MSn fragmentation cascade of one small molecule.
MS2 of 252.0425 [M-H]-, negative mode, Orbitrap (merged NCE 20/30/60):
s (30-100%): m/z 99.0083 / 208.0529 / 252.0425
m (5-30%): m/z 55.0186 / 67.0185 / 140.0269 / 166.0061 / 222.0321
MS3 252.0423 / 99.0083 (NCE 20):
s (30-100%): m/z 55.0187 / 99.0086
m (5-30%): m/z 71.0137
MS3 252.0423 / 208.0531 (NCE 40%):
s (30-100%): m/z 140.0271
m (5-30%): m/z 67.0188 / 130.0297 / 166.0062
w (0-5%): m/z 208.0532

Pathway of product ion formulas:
C12H11ClNO3-, minus C8H8ClN gives C4H3O3-
C12H11ClNO3-, minus CO2 gives C11H11ClNO-
- Composition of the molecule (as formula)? C12H12ClNO3
- Canonical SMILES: Cc1ccc(Cl)cc1N1CC(C(=O)O)CC1=O
